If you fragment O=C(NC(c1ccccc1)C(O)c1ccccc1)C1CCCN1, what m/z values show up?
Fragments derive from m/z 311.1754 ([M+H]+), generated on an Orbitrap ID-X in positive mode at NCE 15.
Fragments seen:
strong (>30%): 196.112 [C14H14N+] 224.107 [C15H14NO+] 70.065 [C4H8N+] 293.166 [C19H21N2O+]
medium (5-30%): 311.176 [C19H23N2O2+]
weak (<5%): 115.086 [C5H11N2O+] 197.096 [C14H13O+] 214.123 [C14H16NO+]
